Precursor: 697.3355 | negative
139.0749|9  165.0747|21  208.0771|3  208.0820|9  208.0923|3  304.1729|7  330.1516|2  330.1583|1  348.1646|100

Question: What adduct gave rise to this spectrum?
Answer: [2M-H]-
Question: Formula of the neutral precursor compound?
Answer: C19H27NO3S
Question: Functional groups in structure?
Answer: carboxylic acid; amide; thiophene
Question: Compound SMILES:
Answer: O=C(NC1CCCC(C(=O)O)CC1)c1csc(C2CCCCC2)c1
Question: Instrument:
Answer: Bruker timsTOF Pro 2
Question: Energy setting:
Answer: 60 eV
Question: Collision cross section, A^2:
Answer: 265.0
